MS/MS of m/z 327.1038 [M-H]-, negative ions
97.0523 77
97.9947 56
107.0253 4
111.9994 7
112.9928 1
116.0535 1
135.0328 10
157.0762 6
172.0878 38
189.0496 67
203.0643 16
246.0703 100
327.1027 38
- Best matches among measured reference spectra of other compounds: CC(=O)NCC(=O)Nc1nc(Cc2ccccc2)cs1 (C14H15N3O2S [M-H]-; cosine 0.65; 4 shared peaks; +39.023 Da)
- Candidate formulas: C17H19F3OS (+0.6 ppm), C15H16N6OS (+1.4 ppm), C9H16ClF3N8 (-8.5 ppm); 65 CHNOPSFCl formulas within 10 ppm
- Molecular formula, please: C15H16N6OS
- Write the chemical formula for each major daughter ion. 246.0703 C12H12N3OS-; 203.0643 C11H11N2S-; 189.0496 C10H9N2S-; 97.9947 C3H2N2S-; 97.0523 C3H5N4-
- Best-matching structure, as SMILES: Cc1ccccc1-n1ccnc1SCC(=O)NCc1c[nH]nn1
- Which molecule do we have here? 2-{[1-(2-methylphenyl)-1H-imidazol-2-yl]sulfanyl}-N-[(1H-1,2,3-triazol-4-yl)methyl]acetamide
- Which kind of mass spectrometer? Bruker timsTOF Pro 2
- Which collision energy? 20/40/60 eV combined
- Collision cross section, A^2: 174.1
